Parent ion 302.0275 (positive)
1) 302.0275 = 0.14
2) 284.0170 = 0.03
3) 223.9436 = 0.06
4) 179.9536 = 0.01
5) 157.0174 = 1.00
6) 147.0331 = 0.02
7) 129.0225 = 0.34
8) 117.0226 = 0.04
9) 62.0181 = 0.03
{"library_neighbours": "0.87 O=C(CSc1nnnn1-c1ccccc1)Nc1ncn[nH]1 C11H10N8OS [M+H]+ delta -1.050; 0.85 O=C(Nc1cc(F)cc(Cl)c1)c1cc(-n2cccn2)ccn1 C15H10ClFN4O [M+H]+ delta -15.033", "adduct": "[M+H]+", "formula": "C10H9ClFN5OS", "class": "Benzenoids > Benzene and substituted derivatives > Anilides", "groups": "amide, thioether, benzene ring, aryl fluoride, aryl chloride", "smiles": "Nc1nc(SCC(=O)Nc2ccc(F)c(Cl)c2)n[nH]1", "instrument": "Orbitrap ID-X", "collision_energy": "NCE 20"}
